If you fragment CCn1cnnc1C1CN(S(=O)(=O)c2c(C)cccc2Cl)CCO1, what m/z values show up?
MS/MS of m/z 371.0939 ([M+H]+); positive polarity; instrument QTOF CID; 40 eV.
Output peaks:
strong (>30%): 125.016 126.067 151.099 188.978 124.088 98.072
medium (5-30%): 127.075 371.095 98.036 123.067 260.017 96.056 245.071 181.110 137.083
CCS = 175.3
